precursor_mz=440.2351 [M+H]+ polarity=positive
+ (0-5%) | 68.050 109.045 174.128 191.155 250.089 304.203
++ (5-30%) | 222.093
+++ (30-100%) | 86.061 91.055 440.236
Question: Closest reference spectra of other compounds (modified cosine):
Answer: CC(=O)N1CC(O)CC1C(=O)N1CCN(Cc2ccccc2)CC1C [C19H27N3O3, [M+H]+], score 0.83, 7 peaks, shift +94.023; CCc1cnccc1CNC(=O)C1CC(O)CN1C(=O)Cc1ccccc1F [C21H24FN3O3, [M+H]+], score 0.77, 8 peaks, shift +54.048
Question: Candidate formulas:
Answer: C18H36ClFN5O2P (-0.2 ppm), C25H30FN3O3 (+1.6 ppm), C23H32F3N3S (+2.1 ppm), C18H33N9S2 (-5.0 ppm); 95 CHNOPSFCl formulas within 10 ppm
Question: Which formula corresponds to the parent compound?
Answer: C25H30FN3O3
Question: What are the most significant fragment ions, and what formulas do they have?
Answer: 222.093 C12H13FNO2+; 174.128 C12H16N+; 109.045 C7H6F+; 86.061 C4H8NO+; 68.050 C4H6N+
Question: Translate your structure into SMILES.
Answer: CC1CC(NC(=O)C2CC(O)CN2C(=O)Cc2ccccc2F)CN1Cc1ccccc1
Question: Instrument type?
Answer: Bruker timsTOF Pro 2
Question: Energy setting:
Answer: 20/40/60 eV combined
Question: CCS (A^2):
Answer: 201.6
